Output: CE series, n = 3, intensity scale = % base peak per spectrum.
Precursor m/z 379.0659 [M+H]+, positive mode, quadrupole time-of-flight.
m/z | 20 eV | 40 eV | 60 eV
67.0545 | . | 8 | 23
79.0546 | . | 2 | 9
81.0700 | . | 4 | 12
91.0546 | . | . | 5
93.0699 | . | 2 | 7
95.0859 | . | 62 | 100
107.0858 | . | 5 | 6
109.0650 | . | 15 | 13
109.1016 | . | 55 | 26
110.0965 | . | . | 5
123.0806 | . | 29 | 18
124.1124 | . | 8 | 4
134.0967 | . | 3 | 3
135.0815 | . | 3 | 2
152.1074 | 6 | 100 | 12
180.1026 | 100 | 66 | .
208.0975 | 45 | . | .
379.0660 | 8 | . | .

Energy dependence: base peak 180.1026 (C10H14NO2+) at low CE -> 95.0859 (C7H11+) at high CE.
Q: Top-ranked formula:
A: C17H19BrN2O3
Q: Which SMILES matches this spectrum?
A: C1CCC2(CC1)CC(=O)N(CC(=O)Nc1cccc(Br)c1)C2=O
